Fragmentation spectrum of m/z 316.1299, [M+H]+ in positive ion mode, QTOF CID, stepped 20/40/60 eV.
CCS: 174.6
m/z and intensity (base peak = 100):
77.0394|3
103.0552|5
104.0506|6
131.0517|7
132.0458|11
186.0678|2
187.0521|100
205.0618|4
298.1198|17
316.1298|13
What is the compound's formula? C16H17N3O4. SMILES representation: O=C(NC1CCC(C(=O)O)C1)c1cc(-c2ccccc2O)[nH]n1.
